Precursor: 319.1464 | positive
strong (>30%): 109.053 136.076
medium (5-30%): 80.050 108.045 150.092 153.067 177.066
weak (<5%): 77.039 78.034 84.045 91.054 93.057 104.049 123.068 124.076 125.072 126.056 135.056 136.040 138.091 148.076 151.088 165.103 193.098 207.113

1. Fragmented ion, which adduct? [M+H]+
2. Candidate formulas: C9H21ClF2N6O2 (+2.7 ppm), C17H19FN2O3 (+3.6 ppm), C12H20ClFN6O (+6.3 ppm); 48 CHNOPSFCl formulas within 10 ppm
3. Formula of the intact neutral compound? C17H19FN2O3
4. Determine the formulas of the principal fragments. 177.066 C9H9N2O2+; 109.053 C6H7NO+; 108.045 C6H6NO+; 80.050 C5H6N+; 78.034 C5H4N+
5. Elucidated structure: CCC(CNC(=O)c1ccn(C)c(=O)c1)Oc1ccccc1F
6. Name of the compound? N-[2-(2-fluorophenoxy)butyl]-1-methyl-2-oxo-1,2-dihydropyridine-4-carboxamide
7. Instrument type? Bruker timsTOF Pro 2
8. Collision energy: 60 eV
9. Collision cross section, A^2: 176.8
